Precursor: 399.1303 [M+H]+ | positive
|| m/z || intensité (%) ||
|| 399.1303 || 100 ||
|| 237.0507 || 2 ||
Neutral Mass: 398.1235
Candidate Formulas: C10H26ClF2N6O2PS (-0.5 ppm), C20H22N4OS2 (-1.2 ppm), C18H23ClN2O6 (-3.6 ppm), C13H20F2N4O8 (-4.8 ppm), C9H25ClF2N8OS2 (-4.8 ppm); 90 CHNOPSFCl formulas within 5 ppm
Formula: C20H22N4OS2
Precursor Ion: C20H23N4OS2+
Smiles: Cc1nc(-c2cc3c(s2)CCN(C(=O)C2CCc4cnn(C)c4C2)C3)cs1
Instrument: Orbitrap ID-X
Collision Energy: NCE 15%
